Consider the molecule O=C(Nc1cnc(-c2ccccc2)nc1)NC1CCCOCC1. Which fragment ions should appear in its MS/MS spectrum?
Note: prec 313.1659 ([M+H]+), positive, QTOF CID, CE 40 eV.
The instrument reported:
Dominant, 30-100%: 198.067 [C11H8N3O+], 172.088 [C10H10N3+]
Intermediate, 5-30%: 145.077
Ion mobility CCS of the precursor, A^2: 183.7
